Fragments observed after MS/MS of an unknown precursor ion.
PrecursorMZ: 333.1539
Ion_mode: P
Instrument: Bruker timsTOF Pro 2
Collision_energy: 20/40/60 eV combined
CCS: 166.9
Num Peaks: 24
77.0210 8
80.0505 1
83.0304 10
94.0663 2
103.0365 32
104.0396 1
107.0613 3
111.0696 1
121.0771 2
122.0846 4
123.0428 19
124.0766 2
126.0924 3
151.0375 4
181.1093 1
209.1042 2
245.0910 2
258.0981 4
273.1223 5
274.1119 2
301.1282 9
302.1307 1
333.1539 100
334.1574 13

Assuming [M+H]+, what neutral mass results? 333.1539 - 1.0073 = 332.1466 Da.
Mass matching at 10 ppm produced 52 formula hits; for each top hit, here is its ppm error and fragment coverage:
C14H19F3N4O2 +1.8 ppm, 80%
C10H21N8O3P -2.4 ppm, 69%
C12H16N10O2 +2.6 ppm, 71%
C17H18F2N4O +5.3 ppm, 76%
m/z 151.0375: C6H6F3O+ (C14H19F3N4O2); unassigned (C17H18F2N4O).
Result: C14H19F3N4O2 explains the most MS/MS signal at +1.8 ppm, RDBE 6.
Consistent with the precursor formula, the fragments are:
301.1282 C13H16F3N4O+, loss of methanol (CH4O)
151.0375 C6H6F3O+, loss of C8H14N4O
123.0428 C5H6F3+, loss of C9H14N4O2
103.0365 C5H5F2+, loss of C9H15FN4O2
77.0210 C3H3F2+, loss of C11H17FN4O2
It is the C14H19F3N4O2 compound drawn as C1C(c2cn(C)nn2)C(OC)CN1C(=O)C1(C(F)(F)F)CCC1.
